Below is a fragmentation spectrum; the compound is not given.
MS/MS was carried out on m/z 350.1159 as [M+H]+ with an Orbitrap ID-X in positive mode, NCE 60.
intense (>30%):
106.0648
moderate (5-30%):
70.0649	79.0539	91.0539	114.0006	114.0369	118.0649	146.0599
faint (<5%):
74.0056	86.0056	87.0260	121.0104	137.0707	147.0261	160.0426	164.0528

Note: [M+H]+ assumed; M = 350.1159 - 1.0073 = 349.1086 Da.
Exam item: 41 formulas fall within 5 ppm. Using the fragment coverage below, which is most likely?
C10H20N7O3PS +0.1 ppm, 100%
C11H20ClN7O2S -0.4 ppm, 100%
C15H22F2NO2PS +2.7 ppm, 99%
C16H19N3O4S -2.9 ppm, 100%
C14H18F3N3O2S +4.1 ppm, 100%
Rather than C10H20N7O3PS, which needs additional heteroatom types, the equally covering C16H19N3O4S is selected (-2.9 ppm, RDBE 9).
Given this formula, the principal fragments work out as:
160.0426 C6H10NO2S+, loss of C10H10N2O2
146.0599 C9H8NO+, loss of C7H12N2O3S
118.0649 C8H8N+, loss of C8H12N2O4S
114.0369 C5H8NS+, loss of C11H12N2O4
114.0006 C4H4NOS+, loss of C12H16N2O3
106.0648 C7H8N+, loss of C9H12N2O4S
91.0539 C7H7+, loss of C9H13N3O4S; benzyl/tropylium
79.0539 C6H7+, loss of C10H13N3O4S
70.0649 C4H8N+, loss of C12H12N2O4S
Observed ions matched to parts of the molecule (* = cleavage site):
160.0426 *C1SC(C)(C)C(C(=O)O)N1*
106.0648 *C(N)c1ccccc1
91.0539 *C(*)c1ccccc1
79.0539 *c1ccccc1
Final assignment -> Ampicillin, C16H19N3O4S, CC1(C)SC2C(NC(=O)C(N)c3ccccc3)C(=O)N2C1C(=O)O
Into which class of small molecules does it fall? Organoheterocyclic compounds > Lactams > Beta lactams
